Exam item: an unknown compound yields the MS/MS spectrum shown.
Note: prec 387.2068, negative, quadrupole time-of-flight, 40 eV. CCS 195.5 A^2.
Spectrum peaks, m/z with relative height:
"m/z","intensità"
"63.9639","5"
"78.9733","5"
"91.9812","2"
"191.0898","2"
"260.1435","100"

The [M-H]- assignment implies a neutral mass of 387.2068 + 1.0073 = 388.2141 Da.
formula_candidates=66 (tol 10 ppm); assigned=C17H32N4O4S; error=-0.9 ppm; rdbe=4
Can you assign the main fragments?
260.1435 C11H22N3O2S-, loss of C6H9NO2
78.9733 HNO2S-, loss of C17H30N3O2
63.9639 O2S-, loss of C17H31N4O2
The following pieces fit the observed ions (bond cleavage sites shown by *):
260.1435 *N1CCN(S(=O)(=O)N(C)C2CCCCC2)CC1
Answer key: 4-[cyclohexyl(methyl)sulfamoyl]-N-(oxan-4-yl)piperazine-1-carboxamide (C17H32N4O4S); SMILES CN(C1CCCCC1)S(=O)(=O)N1CCN(C(=O)NC2CCOCC2)CC1
